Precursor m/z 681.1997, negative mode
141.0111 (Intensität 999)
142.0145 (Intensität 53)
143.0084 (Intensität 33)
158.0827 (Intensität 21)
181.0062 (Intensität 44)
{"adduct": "[2M-H]-", "neutral_mass": "341.1030", "formula": "C16H20ClNO5", "name": "2-[2-(4-chloro-2-methylphenoxy)-N-(oxan-4-yl)acetamido]acetic acid", "smiles": "Cc1cc(Cl)ccc1OCC(=O)N(CC(=O)O)C1CCOCC1", "instrument": "Bruker timsTOF Pro 2", "collision_energy": "60 eV", "ccs": "257.3"}
